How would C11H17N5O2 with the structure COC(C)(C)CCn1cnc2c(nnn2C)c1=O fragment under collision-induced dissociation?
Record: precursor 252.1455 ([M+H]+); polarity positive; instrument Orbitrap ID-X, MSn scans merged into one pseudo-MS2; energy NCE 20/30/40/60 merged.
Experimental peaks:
Strong (>30%):
69.0697 [C5H9+]; 152.0566 [C5H6N5O+]; 252.1458 [C11H18N5O2+]
Medium (5-30%):
41.0385 [C3H5+]; 42.0338; 54.0212; 66.0212; 69.0446; 73.0645 [C4H9O+]; 81.0446; 109.0270; 220.1197 [C10H14N5O+]
Weak (<5%):
45.0334; 79.0290; 124.0504
